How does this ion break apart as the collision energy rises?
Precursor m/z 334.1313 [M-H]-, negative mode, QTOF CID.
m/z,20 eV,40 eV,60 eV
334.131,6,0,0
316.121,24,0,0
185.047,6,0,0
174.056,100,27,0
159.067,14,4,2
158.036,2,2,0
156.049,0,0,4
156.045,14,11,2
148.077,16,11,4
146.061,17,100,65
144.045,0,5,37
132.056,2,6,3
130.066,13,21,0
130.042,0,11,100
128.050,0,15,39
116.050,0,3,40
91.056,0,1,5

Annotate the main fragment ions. 316.121 C18H14N5O-, 174.056 C10H8NO2-, 159.067 C8H7N4-, 156.045 C10H6NO-, 148.077 C9H10NO-, 146.061 C9H8NO-, 144.045 C9H6NO-, 130.066 C9H8N-. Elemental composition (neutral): C18H17N5O2. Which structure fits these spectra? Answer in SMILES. O=C(Nc1cnn(-c2ccccn2)c1)NC1c2ccccc2CC1O.
